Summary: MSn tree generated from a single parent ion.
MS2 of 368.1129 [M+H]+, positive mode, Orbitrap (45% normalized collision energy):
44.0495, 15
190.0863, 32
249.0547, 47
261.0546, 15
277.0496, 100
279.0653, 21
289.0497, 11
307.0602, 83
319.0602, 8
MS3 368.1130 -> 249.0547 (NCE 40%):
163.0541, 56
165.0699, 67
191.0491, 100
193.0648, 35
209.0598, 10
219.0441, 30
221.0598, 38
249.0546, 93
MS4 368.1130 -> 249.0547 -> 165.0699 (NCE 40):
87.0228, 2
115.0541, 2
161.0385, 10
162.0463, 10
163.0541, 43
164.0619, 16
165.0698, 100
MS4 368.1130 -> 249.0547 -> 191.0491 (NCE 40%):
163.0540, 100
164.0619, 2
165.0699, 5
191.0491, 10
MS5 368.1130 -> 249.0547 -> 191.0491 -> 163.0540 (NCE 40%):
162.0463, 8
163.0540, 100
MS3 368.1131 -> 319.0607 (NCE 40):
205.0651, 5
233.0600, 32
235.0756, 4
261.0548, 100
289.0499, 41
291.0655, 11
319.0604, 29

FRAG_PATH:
C20H18NO6+ -(C4H9NO3)-> C16H9O3+ -(C2H2O2)-> C14H7O+ -(CO)-> C13H7+
C20H18NO6+ -(CH7NO)-> C19H11O5+
Based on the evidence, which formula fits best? C20H17NO6. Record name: bicuculline. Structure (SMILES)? CN1CCc2cc3c(cc2C1C1OC(=O)c2c1ccc1c2OCO1)OCO3.
